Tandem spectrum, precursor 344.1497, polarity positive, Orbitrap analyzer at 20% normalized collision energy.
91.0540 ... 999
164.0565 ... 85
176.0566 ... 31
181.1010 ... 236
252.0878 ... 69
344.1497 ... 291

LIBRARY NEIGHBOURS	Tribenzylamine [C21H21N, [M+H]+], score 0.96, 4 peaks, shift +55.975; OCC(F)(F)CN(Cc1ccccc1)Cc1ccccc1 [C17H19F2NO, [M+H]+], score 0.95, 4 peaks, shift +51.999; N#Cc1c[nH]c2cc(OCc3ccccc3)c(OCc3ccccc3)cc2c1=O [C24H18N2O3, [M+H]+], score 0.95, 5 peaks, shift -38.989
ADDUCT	[M+H]+
NEUTRAL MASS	343.1433
FORMULA	C20H17N5O
FRAGMENTS	181.1010 C14H13+, 164.0565 C6H6N5O+, 91.0540 C7H7+
NAME	N,N-dibenzyl[1,2,4]triazolo[1,5-a]pyrimidine-2-carboxamide
SMILES	O=C(c1nc2ncccn2n1)N(Cc1ccccc1)Cc1ccccc1
